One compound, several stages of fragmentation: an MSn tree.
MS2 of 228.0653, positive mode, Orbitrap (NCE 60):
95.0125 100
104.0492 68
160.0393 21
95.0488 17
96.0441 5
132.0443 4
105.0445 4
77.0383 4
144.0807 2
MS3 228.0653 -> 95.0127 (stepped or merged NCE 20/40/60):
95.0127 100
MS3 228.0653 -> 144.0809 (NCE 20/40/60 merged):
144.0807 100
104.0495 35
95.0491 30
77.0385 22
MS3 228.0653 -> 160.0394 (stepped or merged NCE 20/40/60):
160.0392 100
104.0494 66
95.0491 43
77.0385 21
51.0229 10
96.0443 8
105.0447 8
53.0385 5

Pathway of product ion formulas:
C13H10NO3+ -(C8H7NO)-> C5H3O2+
C13H10NO3+ -(C3O3)-> C10H10N+
C13H10NO3+ -(C4H4O)-> C9H6NO2+
ADDUCT	[M+H-H2O]+
FORMULA	C13H11NO4
SMILES	Cc1cccc(C(=O)O)c1NC(=O)c1ccco1
NAME	2-(furan-2-amido)-3-methylbenzoic acid
